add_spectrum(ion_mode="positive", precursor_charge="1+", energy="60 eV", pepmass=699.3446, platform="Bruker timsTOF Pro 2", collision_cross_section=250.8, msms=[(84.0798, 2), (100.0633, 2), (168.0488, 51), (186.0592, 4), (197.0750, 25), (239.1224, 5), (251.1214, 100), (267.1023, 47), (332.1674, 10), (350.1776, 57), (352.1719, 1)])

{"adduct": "[2M+H]+", "formula": "C15H23N7OS", "name": "N5-[1-(2-tert-butyl-1,3-thiazole-4-carbonyl)piperidin-4-yl]-1H-1,2,4-triazole-3,5-diamine", "smiles": "CC(C)(C)c1nc(C(=O)N2CCC(Nc3nc(N)n[nH]3)CC2)cs1"}
